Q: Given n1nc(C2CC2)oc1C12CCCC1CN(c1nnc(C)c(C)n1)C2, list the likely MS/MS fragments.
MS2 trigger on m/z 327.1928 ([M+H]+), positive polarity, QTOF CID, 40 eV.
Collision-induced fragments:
**Tall [30-100%]** 125.083 [C5H9N4+], 137.083 [C6H9N4+], 217.145 [C12H17N4+], 327.194 [C17H23N6O+]
**Medium [5-30%]** 110.072 [C5H8N3+], 151.099 [C7H11N4+], 191.119 [C11H15N2O+], 260.151
Collision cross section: 180.4
